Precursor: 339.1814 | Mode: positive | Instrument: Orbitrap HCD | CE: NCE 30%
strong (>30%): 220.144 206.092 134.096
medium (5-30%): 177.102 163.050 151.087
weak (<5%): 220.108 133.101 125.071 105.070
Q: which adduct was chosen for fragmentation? [M+H]+
Possible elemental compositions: C19H22N4O2 (-0.5 ppm), C14H23ClN8 (+2.1 ppm), C16H31FO2S2 (-2.4 ppm), C16H23FN4O3 (-3.8 ppm); 19 CHNOPSFCl formulas within 5 ppm
Provide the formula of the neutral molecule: C19H22N4O2
Which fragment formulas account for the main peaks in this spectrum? 220.108 C11H14N3O2+; 206.092 C10H12N3O2+; 177.102 C10H13N2O+; 163.050 C8H7N2O2+; 134.096 C9H12N+
Structure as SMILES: C(=O)(NC)c1ccc(C(=O)N2CCN(C)CC2c2ccccc2)cn1
Give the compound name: N-methyl-5-(4-methyl-2-phenylpiperazine-1-carbonyl)pyridine-2-carboxamide
